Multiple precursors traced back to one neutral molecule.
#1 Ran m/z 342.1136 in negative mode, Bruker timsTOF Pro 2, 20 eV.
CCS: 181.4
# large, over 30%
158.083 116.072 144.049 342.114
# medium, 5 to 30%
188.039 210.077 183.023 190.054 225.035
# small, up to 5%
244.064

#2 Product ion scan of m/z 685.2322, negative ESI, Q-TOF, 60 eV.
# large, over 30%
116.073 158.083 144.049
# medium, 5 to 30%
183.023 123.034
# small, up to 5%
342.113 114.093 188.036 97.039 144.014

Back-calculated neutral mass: 343.1209 from 342.1136 as [M-H]-, 343.1197 from 685.2322 as [2M-H]-.
FORMULA	C14H21N3O5S
FRAGMENTS	from the [M-H]- precursor, 188.039 C7H10NO3S-, 183.023 C7H7N2O2S-, 158.083 C7H12NO3-, 144.049 C6H10NOS-, 116.072 C5H10NO2-
SMILES	Cc1cc(NC(=O)C(C)SCC(=O)NC(C(=O)O)C(C)C)no1
